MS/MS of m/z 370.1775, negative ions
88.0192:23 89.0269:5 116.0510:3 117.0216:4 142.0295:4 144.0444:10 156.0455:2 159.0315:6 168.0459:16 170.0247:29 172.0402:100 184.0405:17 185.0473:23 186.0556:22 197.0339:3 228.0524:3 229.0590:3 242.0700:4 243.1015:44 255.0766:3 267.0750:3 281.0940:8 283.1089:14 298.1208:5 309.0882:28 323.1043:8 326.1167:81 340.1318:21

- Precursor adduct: [M-H]-
- Neutral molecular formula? C20H25N3O4
- What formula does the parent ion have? C20H24N3O4-
- Proposed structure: CCOc1cc2c(c3[nH]c(C(=O)N4CCC(C(N)=O)CC4)cc13)OC(C)C2
- Which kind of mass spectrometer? Bruker timsTOF Pro 2
- Which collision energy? 60 eV
- CCS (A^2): 195.8
